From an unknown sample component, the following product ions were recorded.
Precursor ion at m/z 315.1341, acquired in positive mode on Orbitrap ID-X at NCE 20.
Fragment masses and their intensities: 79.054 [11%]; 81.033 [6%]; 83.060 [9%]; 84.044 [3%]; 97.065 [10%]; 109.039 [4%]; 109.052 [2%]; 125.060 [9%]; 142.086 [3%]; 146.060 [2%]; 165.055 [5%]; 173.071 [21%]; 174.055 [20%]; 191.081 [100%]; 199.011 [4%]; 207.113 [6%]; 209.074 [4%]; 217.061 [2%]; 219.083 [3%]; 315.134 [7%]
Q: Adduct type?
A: [M+H]+
Q: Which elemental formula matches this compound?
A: C17H18N2O4
Q: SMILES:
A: c1ccc2c(c1)OCC(Cc1noc(C3CC4CCC3O4)n1)O2
